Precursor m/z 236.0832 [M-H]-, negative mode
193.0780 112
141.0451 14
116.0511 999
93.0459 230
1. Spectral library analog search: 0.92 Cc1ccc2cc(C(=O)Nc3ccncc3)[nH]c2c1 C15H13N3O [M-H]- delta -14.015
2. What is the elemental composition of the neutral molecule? C14H11N3O
3. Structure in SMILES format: O=C(Nc1ccncc1)c1cc2ccccc2[nH]1
4. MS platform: Bruker timsTOF Pro 2
5. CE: 40 eV
6. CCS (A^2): 152.4
